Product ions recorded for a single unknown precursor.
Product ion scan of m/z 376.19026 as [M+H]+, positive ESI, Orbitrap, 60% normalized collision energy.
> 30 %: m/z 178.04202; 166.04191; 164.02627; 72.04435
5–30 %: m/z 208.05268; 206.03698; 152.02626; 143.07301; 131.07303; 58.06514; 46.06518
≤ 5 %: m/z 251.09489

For [M+H]+ the neutral molecule weighs 376.19026 - 1.0073 = 375.1830.
Elemental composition C19H26ClN5O (+1.1 ppm, RDBE 9), picked from 31 formulas within 5 ppm.
Product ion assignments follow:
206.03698 C11H9ClNO+, loss of C8H18N4
178.04202 C10H9ClN+, loss of C9H18N4O
166.04191 C9H9ClN+, loss of C10H18N4O
164.02627 C9H7ClN+, loss of C10H20N4O
143.07301 C10H9N+, loss of C9H18ClN4O
131.07303 C9H9N+, loss of C10H18ClN4O
72.04435 C3H6NO+, loss of C16H21ClN4
58.06514 C3H8N+, loss of C16H19ClN4O
46.06518 C2H8N+, loss of C17H19ClN4O
Substructure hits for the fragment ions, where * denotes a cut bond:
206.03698 *CN1CC(CC(*)=O)c2cc(Cl)ccc21
178.04202 *CC1CN(C*)c2ccc(Cl)cc21
72.04435 *C(=O)N(C)C
Match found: C19H26ClN5O / CC(C)Cn1ncnc1CN1CC(CC(=O)N(C)C)c2cc(Cl)ccc21
